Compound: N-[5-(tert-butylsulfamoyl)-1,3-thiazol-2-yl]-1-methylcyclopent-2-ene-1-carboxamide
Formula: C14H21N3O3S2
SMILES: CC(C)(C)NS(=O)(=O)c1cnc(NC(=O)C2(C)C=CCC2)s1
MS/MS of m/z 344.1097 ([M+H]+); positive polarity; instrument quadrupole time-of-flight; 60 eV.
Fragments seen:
MZ = 72.9989, h = 28, label = C2H3NS+
MZ = 77.0394, h = 68, label = C6H5+
MZ = 79.0549, h = 333, label = C6H7+
MZ = 81.0705, h = 999, label = C6H9+
MZ = 99.0021, h = 20, label = C3H3N2S+
MZ = 100.0092, h = 137, label = C3H4N2S+
MZ = 101.0172, h = 28, label = C3H5N2S+
MZ = 179.9899, h = 318
CCS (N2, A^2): 185.2
